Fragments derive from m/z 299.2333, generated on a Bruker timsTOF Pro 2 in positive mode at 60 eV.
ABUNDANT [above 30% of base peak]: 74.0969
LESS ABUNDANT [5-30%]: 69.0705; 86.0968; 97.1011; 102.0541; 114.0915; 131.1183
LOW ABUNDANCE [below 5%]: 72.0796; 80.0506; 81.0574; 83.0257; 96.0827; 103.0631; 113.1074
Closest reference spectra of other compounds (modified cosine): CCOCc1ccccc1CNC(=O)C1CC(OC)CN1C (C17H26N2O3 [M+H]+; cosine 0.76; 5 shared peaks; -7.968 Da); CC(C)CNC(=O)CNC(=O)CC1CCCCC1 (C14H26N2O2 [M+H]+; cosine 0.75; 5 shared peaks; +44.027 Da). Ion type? [M+H]+. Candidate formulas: C16H30N2O3 (+1.3 ppm), C9H27FN8O2 (+6.4 ppm), C14H27FN6 (-7.0 ppm); 5 CHNOPSFCl formulas within 10 ppm. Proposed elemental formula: C16H30N2O3. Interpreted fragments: 131.1183 C6H15N2O+; 97.1011 C7H13+; 86.0968 C5H12N+; 74.0969 C4H12N+; 69.0705 C5H9+. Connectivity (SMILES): CC(C)CNC(=O)CNC(=O)C(C)OC1CCCC(C)C1.
